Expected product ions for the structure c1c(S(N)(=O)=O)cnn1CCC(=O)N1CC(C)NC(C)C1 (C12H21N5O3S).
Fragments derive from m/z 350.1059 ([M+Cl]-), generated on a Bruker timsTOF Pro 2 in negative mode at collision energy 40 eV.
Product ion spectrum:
**S (above 30% of base peak)** 146.003
**M (5-30%)** 77.964 / 200.013 / 286.101
